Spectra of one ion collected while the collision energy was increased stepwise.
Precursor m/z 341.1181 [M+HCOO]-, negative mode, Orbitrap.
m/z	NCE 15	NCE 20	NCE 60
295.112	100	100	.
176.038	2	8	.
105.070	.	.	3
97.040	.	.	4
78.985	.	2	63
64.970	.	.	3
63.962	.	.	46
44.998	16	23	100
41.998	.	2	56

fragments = 295.112 C14H19N2O3S-; 78.985 CH3O2S-; 63.962 O2S-; 41.998 CNO-
formula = C14H20N2O3S
smiles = Cc1cccc(CNC2(C(N)=O)CCS(=O)(=O)CC2)c1
